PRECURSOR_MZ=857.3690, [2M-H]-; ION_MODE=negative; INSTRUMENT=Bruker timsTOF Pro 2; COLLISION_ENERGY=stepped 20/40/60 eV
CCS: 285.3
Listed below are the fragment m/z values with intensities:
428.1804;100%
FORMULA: C23H28FN3O2S
RDBE: 11
